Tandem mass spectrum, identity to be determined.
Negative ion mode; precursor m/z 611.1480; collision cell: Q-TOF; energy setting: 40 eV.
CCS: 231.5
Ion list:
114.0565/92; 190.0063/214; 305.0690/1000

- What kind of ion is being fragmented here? [2M-H]-
- Precursor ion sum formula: C30H29Cl2N4O6-
- Best-fit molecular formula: C15H15ClN2O3
- Rings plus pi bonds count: 9
- Does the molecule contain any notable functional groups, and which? carboxylic acid; amide; benzene ring; indole; aryl chloride
- What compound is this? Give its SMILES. O=C(Cc1c[nH]c2ccc(Cl)cc12)NCC1(C(=O)O)CC1
